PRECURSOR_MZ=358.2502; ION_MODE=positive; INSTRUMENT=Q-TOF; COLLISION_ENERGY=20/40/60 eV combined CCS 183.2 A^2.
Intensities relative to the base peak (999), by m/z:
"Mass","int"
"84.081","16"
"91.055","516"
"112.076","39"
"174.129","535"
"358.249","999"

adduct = [M+H]+
precursor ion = C21H32N3O2+
diagnostic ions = 91.055 = benzyl/tropylium
formula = C21H31N3O2
groups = amide, tertiary amine, benzene ring, piperidine
smiles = C1CCN(C(C)=O)CC1C(=O)N(C)C1CCCN(Cc2ccccc2)C1
